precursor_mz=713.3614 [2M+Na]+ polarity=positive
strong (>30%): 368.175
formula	C19H24FN3O2
fragments	368.175 C19H24FN3NaO2+
instrument	Bruker timsTOF Pro 2
collision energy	40 eV
ccs	258.2
